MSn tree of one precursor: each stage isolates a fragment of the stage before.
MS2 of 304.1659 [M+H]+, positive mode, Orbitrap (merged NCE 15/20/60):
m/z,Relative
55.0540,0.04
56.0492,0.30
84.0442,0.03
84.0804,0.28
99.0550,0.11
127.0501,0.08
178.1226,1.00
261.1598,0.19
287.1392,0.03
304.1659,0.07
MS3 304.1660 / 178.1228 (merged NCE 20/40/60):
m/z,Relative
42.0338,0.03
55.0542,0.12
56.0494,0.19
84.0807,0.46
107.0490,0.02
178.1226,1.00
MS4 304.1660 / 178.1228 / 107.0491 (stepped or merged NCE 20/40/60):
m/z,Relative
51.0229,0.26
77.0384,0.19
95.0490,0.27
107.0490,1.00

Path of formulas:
C16H22N3O3+, minus C5H6N2O2 gives C11H16NO+, minus C4H9N gives C7H7O+
Elemental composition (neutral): C16H21N3O3. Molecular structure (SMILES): NC(=O)NC1(C(=O)N2CCC(c3ccc(O)cc3)CC2)CC1.
